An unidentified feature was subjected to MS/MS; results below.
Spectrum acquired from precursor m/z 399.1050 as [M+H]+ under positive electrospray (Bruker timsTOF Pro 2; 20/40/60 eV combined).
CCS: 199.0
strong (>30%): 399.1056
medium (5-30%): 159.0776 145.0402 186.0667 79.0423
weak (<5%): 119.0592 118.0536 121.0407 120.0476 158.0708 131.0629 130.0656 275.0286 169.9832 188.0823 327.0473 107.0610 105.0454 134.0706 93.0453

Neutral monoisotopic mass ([M+H]+): 399.1050 - 1.0073 = 398.0977 Da
We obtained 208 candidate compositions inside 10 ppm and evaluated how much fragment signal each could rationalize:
C16H20FN4O3PS -0.1 ppm, 100%
C17H20ClFN4O2S -0.6 ppm, 100%
C15H16F2N6O3S +1.1 ppm, 100%
C18H18N6OS2 -1.6 ppm, 100%
C20H19ClN4OS +2.3 ppm, 100%
While C20H19ClN4OS and C18H18N6OS2 explain an equal share of the peaks, the assignment goes to C20H19ClN4OS (+2.3 ppm, RDBE 13).
Interpretation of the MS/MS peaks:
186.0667 C10H8N3O+, loss of C10H12ClNS
158.0708 C9H8N3+, loss of C11H12ClNOS
79.0423 C5H5N+, loss of C15H15ClN3OS
Bond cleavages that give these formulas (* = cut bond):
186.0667 *C(=O)c1cnn(-c2ccncc2)c1C
158.0708 *c1cnn(-c2ccncc2)c1C
79.0423 *c1ccncc1
We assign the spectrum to 7-chloro-2-methyl-5-[5-methyl-1-(pyridin-4-yl)-1H-pyrazole-4-carbonyl]-2,3,4,5-tetrahydro-1,5-benzothiazepine, formula C20H19ClN4OS, SMILES C1CN(C(=O)c2cnn(-c3ccncc3)c2C)c2cc(Cl)ccc2SC1C.
